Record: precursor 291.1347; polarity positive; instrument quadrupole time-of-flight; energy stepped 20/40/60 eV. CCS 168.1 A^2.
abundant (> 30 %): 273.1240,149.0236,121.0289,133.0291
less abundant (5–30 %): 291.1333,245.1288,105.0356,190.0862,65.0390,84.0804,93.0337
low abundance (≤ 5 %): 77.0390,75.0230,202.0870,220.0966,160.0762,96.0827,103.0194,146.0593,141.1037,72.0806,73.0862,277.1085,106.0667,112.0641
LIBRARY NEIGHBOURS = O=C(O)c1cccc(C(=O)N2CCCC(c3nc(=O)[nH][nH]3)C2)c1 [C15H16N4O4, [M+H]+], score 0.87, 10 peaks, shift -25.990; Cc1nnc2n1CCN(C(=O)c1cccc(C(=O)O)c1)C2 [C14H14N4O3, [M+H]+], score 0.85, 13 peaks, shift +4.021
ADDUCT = [M+H]+
FORMULA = C15H18N2O4
FRAGMENTS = 273.1240 C15H17N2O3+, 245.1288 C14H17N2O2+, 190.0862 C11H12NO2+, 149.0236 C8H5O3+, 133.0291 C8H5O2+, 121.0289 C7H5O2+, 105.0356 C7H5O+, 65.0390 C5H5+
DIAGNOSTIC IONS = 105.0356 = benzoyl, 77.0390 = phenyl
SMILES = c1(C(=O)O)cccc(C(=O)N2CCCN(CC)C(=O)C2)c1
